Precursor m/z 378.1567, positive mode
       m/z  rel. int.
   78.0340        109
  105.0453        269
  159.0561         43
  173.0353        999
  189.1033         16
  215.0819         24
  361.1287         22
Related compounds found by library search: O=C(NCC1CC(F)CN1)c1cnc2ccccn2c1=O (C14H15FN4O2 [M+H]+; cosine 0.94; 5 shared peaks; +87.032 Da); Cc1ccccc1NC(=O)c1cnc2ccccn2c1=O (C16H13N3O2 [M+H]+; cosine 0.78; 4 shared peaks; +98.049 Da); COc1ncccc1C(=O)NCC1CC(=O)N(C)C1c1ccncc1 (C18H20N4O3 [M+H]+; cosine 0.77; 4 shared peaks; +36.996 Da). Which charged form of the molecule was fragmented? [M+H]+. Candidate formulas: C20H19N5O3 (+1.7 ppm), C12H29ClN3O6P (+3.1 ppm), C17H29Cl2N3S (+9.3 ppm), C10H29ClN7O2PS (-9.4 ppm), C11H29Cl2N7OS (-9.8 ppm); 93 CHNOPSFCl formulas within 10 ppm. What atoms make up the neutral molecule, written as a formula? C20H19N5O3. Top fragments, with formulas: 173.0353 C9H5N2O2+; 159.0561 C9H7N2O+; 105.0453 C6H5N2+. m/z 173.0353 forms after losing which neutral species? C11H15N3O. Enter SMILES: NC(=O)c1ccc(N2CCCC2)c(NC(=O)c2cnc3ccccn3c2=O)c1. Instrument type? Bruker timsTOF Pro 2. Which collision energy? 40 eV. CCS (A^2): 191.4.
